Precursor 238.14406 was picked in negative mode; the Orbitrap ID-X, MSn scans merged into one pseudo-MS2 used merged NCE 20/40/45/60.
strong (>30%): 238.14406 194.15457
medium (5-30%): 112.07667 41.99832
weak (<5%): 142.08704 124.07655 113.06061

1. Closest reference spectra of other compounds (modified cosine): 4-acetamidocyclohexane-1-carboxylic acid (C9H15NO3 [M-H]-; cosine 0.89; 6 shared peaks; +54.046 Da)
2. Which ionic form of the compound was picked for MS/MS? [M-H]-
3. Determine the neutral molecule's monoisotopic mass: 239.1521
4. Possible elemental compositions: C8H22ClN5O (+0.2 ppm), C6H18FN7O2 (+3.1 ppm), C13H21NO3 (-3.4 ppm); 5 CHNOPSFCl formulas within 5 ppm
5. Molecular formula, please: C13H21NO3
6. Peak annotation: 194.15457 C12H20NO-, 142.08704 C7H12NO2-, 124.07655 C7H10NO-, 112.07667 C6H10NO-, 41.99832 CNO-
7. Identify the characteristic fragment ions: 41.99832 = cyanate
8. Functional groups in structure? carboxylic acid, amide
9. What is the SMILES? O=C(O)C1CCC(NC(=O)C2CCCC2)CC1
